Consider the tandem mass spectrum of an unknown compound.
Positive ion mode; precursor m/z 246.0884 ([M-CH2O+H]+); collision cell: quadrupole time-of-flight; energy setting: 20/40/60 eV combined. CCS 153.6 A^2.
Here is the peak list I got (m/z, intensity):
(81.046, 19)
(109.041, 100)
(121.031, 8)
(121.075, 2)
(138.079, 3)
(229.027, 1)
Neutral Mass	275.0906
Precursor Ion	C12H12N3O3+
Fragments	121.031 C7H5O2+, 109.041 C5H5N2O+, 81.046 C4H5N2+
Formula	C13H13N3O4
Rdbe	9
Groups	carboxylic acid, amide, furan, imidazole
Smiles	O=C(c1cnc(C)[nH]1)N1CCc2occc2C1C(=O)O
Name	5-(2-methyl-1H-imidazole-4-carbonyl)-4H,5H,6H,7H-furo[3,2-c]pyridine-4-carboxylic acid
